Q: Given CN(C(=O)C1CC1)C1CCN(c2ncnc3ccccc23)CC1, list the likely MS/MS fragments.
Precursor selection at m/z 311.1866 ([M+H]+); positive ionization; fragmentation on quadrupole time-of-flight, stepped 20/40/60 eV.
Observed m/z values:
311.1887=100
158.0723=54
212.1193=16
131.0613=7
129.0458=5
157.0646=5
243.1615=5
166.1235=5
184.0879=3
Ion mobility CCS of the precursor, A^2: 175.3
